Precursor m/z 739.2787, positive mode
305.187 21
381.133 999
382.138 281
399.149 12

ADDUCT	[2M+Na]+
NEUTRAL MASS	358.1441
FORMULA	C18H19FN4O3
PRECURSOR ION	C36H38F2N8NaO6+
RDBE	11
INSTRUMENT	Bruker timsTOF Pro 2
COLLISION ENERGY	40 eV
CCS	263.6
